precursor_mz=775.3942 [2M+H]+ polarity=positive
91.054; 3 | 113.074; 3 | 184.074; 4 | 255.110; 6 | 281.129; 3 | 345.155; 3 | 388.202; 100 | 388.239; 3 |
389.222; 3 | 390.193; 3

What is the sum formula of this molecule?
C24H25N3O2
Annotated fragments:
388.202 C24H26N3O2+; 184.074 C12H10NO+; 91.054 C7H7+
Tentative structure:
O=C(c1nc(-c2ccccc2)oc1C1CC1)N1CCN(Cc2ccccc2)CC1
What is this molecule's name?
1-benzyl-4-(5-cyclopropyl-2-phenyl-1,3-oxazole-4-carbonyl)piperazine
Instrument:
Bruker timsTOF Pro 2
CE:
20/40/60 eV combined
Collision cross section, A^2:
290.4
